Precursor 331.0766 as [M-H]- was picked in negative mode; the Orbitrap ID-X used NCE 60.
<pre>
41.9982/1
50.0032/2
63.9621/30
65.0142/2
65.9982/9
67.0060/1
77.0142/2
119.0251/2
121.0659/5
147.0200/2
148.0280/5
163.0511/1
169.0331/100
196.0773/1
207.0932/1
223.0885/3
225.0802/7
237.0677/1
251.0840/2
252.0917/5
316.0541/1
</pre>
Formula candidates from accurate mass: C16H16N2O4S (+2.4 ppm), C13H23ClF2OS2 (-2.5 ppm), C13H14F6O3 (-2.5 ppm), C19H13ClN4 (+3.0 ppm), C11H17ClN6O2S (+5.0 ppm); 42 CHNOPSFCl formulas within 5 ppm. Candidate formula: C16H16N2O4S. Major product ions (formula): 169.0331 C8H9O2S-, 148.0280 C7H4N2O2-, 63.9621 O2S-. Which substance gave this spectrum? 4-ETHYL-N-(3-METHYL-2-OXO-2,3-DIHYDRO-1,3-BENZOXAZOL-6-YL)BENZENE-1-SULFONAMIDE. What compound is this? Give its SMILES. c1(=O)oc2cc(NS(=O)(=O)c3ccc(CC)cc3)ccc2n1C.
